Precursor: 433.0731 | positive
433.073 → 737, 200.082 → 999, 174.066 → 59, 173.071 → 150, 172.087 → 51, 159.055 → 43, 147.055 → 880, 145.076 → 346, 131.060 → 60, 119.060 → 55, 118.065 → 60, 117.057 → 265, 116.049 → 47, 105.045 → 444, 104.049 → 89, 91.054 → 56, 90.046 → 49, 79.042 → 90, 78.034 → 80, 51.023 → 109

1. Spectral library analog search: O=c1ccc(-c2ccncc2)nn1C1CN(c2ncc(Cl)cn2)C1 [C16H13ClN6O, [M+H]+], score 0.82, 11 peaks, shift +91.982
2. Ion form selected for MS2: [M+H]+
3. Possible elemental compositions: C19H17ClN4O4S (-0.2 ppm), C27H13ClN2O2 (-1.7 ppm), C12H23ClF2O10S (-2.4 ppm), C12H20ClF3O11 (+2.8 ppm); 172 CHNOPSFCl formulas within 5 ppm
4. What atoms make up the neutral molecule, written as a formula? C19H17ClN4O4S
5. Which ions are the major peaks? 200.082 C11H10N3O+; 174.066 C9H8N3O+; 172.087 C10H10N3+; 119.060 C7H7N2+; 105.045 C6H5N2+; 91.054 C7H7+; 79.042 C5H5N+; 78.034 C5H4N+
6. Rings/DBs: 13
7. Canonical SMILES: COc1ccc(Cl)cc1S(=O)(=O)N1CC(n2nc(-c3ccncc3)ccc2=O)C1
8. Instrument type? Orbitrap ID-X, MSn scans merged into one pseudo-MS2
9. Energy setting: stepped or merged NCE 20/40/45/60
